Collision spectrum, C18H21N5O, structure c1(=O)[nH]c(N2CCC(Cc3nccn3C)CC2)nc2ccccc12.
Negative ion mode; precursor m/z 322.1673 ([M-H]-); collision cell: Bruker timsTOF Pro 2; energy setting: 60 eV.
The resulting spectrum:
MAJOR (above 30% of base peak): m/z 172.052
MODERATE (5-30%): m/z 116.038; 117.046; 145.042; 160.052; 170.036; 184.053; 186.068; 198.068; 212.083; 226.099
MINOR (below 5%): m/z 81.046; 142.042; 174.068; 210.068; 224.082
